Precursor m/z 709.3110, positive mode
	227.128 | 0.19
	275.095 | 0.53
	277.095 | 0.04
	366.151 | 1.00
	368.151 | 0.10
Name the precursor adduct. [2M+Na]+. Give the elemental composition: C20H25NO2S. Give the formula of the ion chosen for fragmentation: C40H50N2NaO4S2+. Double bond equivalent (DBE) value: 9. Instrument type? Bruker timsTOF Pro 2. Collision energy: stepped 20/40/60 eV. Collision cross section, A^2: 260.6.
